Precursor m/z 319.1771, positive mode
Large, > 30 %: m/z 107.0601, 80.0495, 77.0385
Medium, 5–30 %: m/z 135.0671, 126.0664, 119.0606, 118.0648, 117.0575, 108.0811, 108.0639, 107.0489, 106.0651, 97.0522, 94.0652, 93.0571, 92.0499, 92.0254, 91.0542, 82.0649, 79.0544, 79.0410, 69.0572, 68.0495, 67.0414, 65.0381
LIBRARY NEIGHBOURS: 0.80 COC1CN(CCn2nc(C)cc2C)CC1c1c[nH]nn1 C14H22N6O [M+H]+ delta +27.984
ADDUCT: [M+H]+
FORMULA: C16H22N4O3
FRAGMENTS: 107.0601 C6H7N2+, 80.0495 C5H6N+, 77.0385 C6H5+
DIAGNOSTIC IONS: 77.0385 = phenyl
SMILES: COc1cccc(OCCN2CC(OC)C(c3c[nH]nn3)C2)c1
NAME: 4-[(3S,4S)-4-methoxy-1-[2-(3-methoxyphenoxy)ethyl]pyrrolidin-3-yl]-1H-1,2,3-triazole
INSTRUMENT: Bruker timsTOF Pro 2
COLLISION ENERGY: 60 eV
CCS: 177.7
